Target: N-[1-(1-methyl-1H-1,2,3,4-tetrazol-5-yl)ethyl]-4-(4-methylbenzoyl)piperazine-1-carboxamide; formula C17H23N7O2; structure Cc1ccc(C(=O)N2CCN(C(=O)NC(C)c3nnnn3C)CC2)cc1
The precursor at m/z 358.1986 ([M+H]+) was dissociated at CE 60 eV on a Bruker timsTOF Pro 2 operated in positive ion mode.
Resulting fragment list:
LOW ABUNDANCE (below 5%):
70.0292 [C3H4NO+],65.0390
ABUNDANT (above 30% of base peak):
91.0545 [C7H7+],119.0497 [C8H7O+]
Ion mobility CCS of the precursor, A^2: 178.8
